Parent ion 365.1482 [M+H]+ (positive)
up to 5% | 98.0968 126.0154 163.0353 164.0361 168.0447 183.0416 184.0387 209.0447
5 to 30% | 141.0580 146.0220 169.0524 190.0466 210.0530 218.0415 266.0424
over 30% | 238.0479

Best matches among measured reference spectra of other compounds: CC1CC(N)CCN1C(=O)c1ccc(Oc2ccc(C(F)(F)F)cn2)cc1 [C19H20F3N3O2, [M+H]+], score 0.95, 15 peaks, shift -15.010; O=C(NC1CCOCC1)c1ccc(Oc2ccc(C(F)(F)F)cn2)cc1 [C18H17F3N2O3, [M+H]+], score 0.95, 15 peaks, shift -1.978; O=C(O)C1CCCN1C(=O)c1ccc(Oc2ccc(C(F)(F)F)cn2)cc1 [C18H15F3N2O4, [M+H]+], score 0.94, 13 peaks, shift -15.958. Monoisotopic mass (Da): 364.1399. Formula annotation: C19H19F3N2O2. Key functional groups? amide; benzene ring; pyridine; trifluoromethyl. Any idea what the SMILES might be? O=C(c1ccc(Oc2ccc(C(F)(F)F)cn2)cc1)N1CCCCCC1. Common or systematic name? 1-(4-{[5-(trifluoromethyl)pyridin-2-yl]oxy}benzoyl)azepane. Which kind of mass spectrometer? Bruker timsTOF Pro 2. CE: 60 eV. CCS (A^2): 189.9.
